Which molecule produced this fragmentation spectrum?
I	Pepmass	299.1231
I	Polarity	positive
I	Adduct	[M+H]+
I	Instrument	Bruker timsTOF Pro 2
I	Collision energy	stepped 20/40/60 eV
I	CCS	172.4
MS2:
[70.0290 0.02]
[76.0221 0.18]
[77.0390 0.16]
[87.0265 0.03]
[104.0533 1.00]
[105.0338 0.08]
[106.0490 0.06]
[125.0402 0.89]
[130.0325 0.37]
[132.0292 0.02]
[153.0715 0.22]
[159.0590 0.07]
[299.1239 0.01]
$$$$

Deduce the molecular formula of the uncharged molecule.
C14H19FN2O2S
Top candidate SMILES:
O(CC)c1ccc(CNC(=O)N2CCSCC2)cc1F
